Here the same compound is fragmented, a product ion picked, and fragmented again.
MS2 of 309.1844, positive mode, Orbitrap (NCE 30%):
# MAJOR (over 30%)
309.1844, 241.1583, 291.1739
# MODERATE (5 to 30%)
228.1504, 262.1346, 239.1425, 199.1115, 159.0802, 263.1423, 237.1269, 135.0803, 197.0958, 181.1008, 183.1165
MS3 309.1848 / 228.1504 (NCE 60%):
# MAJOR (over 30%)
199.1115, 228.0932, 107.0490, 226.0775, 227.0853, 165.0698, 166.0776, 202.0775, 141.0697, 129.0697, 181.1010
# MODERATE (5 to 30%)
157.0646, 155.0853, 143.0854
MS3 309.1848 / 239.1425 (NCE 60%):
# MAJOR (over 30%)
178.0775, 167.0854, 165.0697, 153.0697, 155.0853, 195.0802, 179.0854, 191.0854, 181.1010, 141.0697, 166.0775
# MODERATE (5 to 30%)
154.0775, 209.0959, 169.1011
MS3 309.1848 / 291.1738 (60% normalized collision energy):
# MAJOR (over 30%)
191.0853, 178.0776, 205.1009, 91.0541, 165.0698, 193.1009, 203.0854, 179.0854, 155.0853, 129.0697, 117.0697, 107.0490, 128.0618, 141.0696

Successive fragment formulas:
C21H25O2+, minus C5H5O gives C16H20O+
C21H25O2+, minus C4H6O gives C17H19O+
C21H25O2+, minus H2O gives C21H23O+
What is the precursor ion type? [M+H]+
State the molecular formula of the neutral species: C21H24O2
Top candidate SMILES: C12=CC(=O)CCC1=C1C=CC3(CC)C(CCC3(O)C#C)C1CC2
Name: Gestrinone
